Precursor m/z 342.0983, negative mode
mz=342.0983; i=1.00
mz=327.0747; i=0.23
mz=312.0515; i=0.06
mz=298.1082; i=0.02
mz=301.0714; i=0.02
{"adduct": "[M-H]-", "formula": "C18H17NO6", "neutral_losses": "CH3 (a methyl radical) to 327.0747", "np_class": "Polyketides; Aromatic polyketides", "smiles": "O=C1C=C2Oc3c(C(C)=O)c(O)c(C)c(O)c3C2(C)C(=O)C1=C(C)N", "name": "Usenamine A", "reported_from": "Dolichousnea longissima", "instrument": "Orbitrap ID-X", "collision_energy": "NCE 20%"}
